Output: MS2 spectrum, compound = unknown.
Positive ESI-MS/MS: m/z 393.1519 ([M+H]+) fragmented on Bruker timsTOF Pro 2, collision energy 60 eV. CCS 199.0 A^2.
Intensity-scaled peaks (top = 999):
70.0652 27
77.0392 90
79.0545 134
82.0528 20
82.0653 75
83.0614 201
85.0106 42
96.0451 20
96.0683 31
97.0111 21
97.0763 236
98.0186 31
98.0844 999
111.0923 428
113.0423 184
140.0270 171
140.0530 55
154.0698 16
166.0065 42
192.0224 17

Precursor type [M+H]+; M(neutral) = 393.1519 - 1.0073 = 392.1446 Da.
Within 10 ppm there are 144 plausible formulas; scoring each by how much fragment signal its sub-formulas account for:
C14H22F2N6O3S +1.0 ppm, 100%
C17H24N6OS2 -1.7 ppm, 100%
C19H25ClN4OS +2.2 ppm, 100%
C18H25N4O2PS +2.7 ppm, 100%
Candidates C19H25ClN4OS and C17H24N6OS2 share identical fragment coverage; final call C19H25ClN4OS (+2.2 ppm, RDBE 9).
Sub-formulas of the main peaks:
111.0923 C6H11N2+, loss of C13H15ClN2OS
98.0844 C5H10N2+, loss of C14H16ClN2OS
97.0763 C5H9N2+, loss of C14H17ClN2OS
83.0614 C4H7N2+, loss of C15H19ClN2OS
79.0545 C6H7+, loss of C13H19ClN4OS
Output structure CC(C)c1cnc(CN2CCN(CC(=O)Nc3ccccc3Cl)CC2)s1, formula C19H25ClN4OS.
